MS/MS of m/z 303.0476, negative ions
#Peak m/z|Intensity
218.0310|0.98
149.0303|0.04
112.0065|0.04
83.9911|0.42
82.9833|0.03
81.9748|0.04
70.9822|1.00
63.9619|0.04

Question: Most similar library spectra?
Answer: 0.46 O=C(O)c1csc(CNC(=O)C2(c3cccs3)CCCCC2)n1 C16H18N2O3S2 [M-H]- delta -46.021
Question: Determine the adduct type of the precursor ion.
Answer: [M-H]-
Question: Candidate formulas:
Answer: C11H16N2O4S2 (-0.9 ppm), C11H14ClFN4OS (-4.0 ppm), C14H7F3N4O (-7.6 ppm); 71 CHNOPSFCl formulas within 10 ppm
Question: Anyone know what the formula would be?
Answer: C11H16N2O4S2
Question: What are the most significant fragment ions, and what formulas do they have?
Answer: 83.9911 C3H2NS-; 81.9748 C3NS-; 63.9619 O2S-
Question: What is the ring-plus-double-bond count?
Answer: 5
Question: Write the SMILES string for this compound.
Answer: CCC1(CNS(=O)(=O)c2csnc2C(=O)OC)CC1
Question: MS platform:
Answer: Bruker timsTOF Pro 2
Question: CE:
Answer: 40 eV
Question: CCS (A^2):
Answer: 173.3
